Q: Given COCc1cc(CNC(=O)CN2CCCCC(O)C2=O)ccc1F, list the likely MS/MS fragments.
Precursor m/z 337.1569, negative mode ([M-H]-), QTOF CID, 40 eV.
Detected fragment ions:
    95.0327,2
    107.0306,3
    109.0468,13
    136.0577,3
    139.0569,100
    164.0492,3
    194.0597,7
    224.0775,2
    225.1051,35
    291.1495,27
    307.1410,5
    308.1478,3
    309.1613,5
CCS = 182.9
